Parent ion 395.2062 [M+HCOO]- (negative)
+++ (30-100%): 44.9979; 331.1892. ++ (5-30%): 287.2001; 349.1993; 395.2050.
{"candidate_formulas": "C21H31FOS (+0.1 ppm), C14H31N4O4P (-0.8 ppm), C18H32F2O2S (-3.2 ppm), C14H23FN10 (-3.2 ppm), C20H30O5 (-3.8 ppm); 12 CHNOPSFCl formulas within 5 ppm", "formula": "C20H30O5", "fragments": "331.1892 C20H27O4-; 287.2001 C19H27O2-; 44.9979 CHO2-", "np_class": "Terpenoids > Diterpenoids > Labdane diterpenoids", "smiles": "C=C1CCC2C(C)(CO)C(O)CCC2(C)C1CC=C1C(=O)OCC1O", "name": "Andropanolide", "main_family": "Acanthaceae", "instrument": "Orbitrap ID-X", "collision_energy": "merged NCE 15/20/60"}
